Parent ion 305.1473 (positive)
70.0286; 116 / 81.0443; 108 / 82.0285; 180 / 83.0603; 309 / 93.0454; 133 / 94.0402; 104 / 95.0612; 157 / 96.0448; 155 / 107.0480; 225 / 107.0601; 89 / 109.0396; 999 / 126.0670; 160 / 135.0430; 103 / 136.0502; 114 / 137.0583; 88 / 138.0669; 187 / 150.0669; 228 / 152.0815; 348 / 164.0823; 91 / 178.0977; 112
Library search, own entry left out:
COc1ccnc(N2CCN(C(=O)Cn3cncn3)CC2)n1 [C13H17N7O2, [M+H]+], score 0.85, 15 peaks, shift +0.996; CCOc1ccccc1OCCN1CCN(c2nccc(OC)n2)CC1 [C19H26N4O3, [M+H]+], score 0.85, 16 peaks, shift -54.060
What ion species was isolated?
[M+H]+
Which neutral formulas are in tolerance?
C12H16N8O2 (+1.3 ppm), C8H21FN4O7 (+2.0 ppm), C12H18F6N2 (+8.6 ppm); 30 CHNOPSFCl formulas within 10 ppm
Formula:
C12H16N8O2
Translate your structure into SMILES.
C(C(=O)N1CCN(c2nccc(OC)n2)CC1)n1cnnn1
Compound:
1-[4-(4-methoxypyrimidin-2-yl)piperazin-1-yl]-2-(1H-1,2,3,4-tetrazol-1-yl)ethan-1-one
Which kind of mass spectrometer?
Bruker timsTOF Pro 2
Which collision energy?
60 eV
CCS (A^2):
159.7
